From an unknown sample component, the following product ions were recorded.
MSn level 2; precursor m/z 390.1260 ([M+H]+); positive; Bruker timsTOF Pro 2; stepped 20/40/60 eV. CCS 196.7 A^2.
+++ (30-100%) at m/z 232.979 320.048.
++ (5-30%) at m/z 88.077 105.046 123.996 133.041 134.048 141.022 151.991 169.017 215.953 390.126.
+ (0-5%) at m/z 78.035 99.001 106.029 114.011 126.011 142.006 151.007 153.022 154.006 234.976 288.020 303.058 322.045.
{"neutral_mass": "389.1176", "precursor_ion": "C16H25ClN3O4S+", "fragments": "320.048 C11H15ClN3O4S+; 303.058 C12H16ClN2O3S+; 215.953 C7H3ClNO3S+; 169.017 C7H6ClN2O+; 88.077 C4H10NO+", "formula": "C16H24ClN3O4S", "rdbe": "6", "groups": "amide; methoxy; aniline nitrogen; sulfonamide; benzene ring; aryl chloride", "smiles": "CCC(C)(C)NC(=O)c1ccc(NS(=O)(=O)N2CC(OC)C2)cc1Cl"}
